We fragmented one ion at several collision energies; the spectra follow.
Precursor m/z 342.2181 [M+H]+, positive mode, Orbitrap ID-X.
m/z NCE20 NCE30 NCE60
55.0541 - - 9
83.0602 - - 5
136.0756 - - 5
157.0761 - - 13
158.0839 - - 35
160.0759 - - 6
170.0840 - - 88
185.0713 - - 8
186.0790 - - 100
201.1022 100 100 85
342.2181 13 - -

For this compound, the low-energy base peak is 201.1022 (C12H13N2O+) and the high-energy base peak is 186.0790 (C11H10N2O+).
formula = C20H27N3O2
smiles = COc1ccc(C(NC(=O)C2CCCCCC2)c2nccn2C)cc1
